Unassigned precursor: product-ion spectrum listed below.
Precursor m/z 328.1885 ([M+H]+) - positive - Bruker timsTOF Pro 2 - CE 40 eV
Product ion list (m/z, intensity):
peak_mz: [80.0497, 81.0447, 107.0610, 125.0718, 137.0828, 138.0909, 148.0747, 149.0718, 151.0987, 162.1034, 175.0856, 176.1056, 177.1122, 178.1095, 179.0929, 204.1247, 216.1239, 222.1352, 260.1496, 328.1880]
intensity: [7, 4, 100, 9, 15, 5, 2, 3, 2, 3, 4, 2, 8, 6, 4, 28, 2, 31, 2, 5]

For [M+H]+ the neutral molecule weighs 328.1885 - 1.0073 = 327.1812.
Formula: C16H21N7O, +1.4 ppm, RDBE 10 (one of 31 candidates at 10 ppm).
Main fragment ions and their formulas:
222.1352 C10H16N5O+, loss of C6H6N2
204.1247 C10H14N5+, loss of C6H8N2O
178.1095 C8H12N5+, loss of C8H10N2O
138.0909 C8H12NO+, loss of C8H10N6
125.0718 C6H9N2O+, loss of C10H13N5
107.0610 C6H7N2+, loss of C10H15N5O
80.0497 C5H6N+, loss of C11H16N6O
This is 4-{5-propyl-[1,2,4]triazolo[1,5-a]pyrimidin-7-yl}-2-[(1H-pyrazol-1-yl)methyl]morpholine (C16H21N7O): CCCc1cc(N2CCOC(Cn3cccn3)C2)n2ncnc2n1
